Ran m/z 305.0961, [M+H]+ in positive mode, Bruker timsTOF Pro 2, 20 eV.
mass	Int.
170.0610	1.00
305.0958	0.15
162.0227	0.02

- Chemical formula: C15H16N2O3S
- Molecular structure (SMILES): c1[nH]cc(C(=O)N2CC(S(C)(=O)=O)C2)c1-c1ccccc1
